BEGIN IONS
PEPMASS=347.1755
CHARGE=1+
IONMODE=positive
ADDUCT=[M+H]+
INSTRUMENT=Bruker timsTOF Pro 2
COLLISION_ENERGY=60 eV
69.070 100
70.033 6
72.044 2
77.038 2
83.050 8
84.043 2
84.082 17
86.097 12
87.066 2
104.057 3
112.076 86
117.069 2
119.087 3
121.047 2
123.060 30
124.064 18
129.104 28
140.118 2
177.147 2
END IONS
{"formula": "C14H26N4O4S", "fragments": "123.060 C3H11N2OS+, 112.076 C6H10NO+, 69.070 C5H9+", "diagnostic_ions": "84.082 = tetrahydropyridinium (piperidine type)", "rdbe": "4", "smiles": "O=C(N1CCCCC1)N1CCN(S(=O)(=O)N2CCOCC2)CC1", "name": "4-{[4-(piperidine-1-carbonyl)piperazin-1-yl]sulfonyl}morpholine"}
